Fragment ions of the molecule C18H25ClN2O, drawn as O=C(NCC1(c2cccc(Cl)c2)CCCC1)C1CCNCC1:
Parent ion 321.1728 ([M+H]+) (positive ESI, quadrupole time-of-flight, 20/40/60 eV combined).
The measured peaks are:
* x 321.173 | I 100
* x 210.105 | I 5
* x 193.078 | I 3
* x 125.016 | I 16
* x 112.077 | I 90
* x 94.066 | I 14
* x 93.058 | I 2
* x 84.081 | I 39
* x 77.039 | I 3
* x 68.050 | I 2
CCS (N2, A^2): 177.0
